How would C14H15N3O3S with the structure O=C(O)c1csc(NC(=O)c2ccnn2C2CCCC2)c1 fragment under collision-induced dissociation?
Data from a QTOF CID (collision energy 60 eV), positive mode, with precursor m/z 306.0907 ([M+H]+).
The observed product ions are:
# BIG PEAKS (above 30% of base peak)
95.024
# MID-SIZE PEAKS (5-30%)
95.027,98.006,126.001
# SMALL PEAKS (below 5%)
67.019,70.994,100.018
